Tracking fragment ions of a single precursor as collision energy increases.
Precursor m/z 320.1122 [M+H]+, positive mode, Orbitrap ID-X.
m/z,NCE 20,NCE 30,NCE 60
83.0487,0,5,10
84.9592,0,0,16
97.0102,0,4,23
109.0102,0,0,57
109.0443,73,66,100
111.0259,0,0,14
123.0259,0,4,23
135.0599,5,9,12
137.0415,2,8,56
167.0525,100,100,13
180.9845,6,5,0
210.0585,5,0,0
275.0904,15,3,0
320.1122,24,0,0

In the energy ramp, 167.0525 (C9H11OS+) starts as the base peak and 109.0443 (C7H6F+) ends as it.
Question: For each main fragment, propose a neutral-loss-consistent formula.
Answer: 275.0904 C16H16FOS+; 167.0525 C9H11OS+; 137.0415 C8H9S+; 123.0259 C7H7S+; 111.0259 C6H7S+; 109.0443 C7H6F+; 109.0102 C6H5S+; 97.0102 C5H5S+
Question: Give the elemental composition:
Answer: C17H18FNO2S
Question: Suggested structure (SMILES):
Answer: O1CCC(C(=O)NCc2ccc(F)cc2)(c2cccs2)CC1
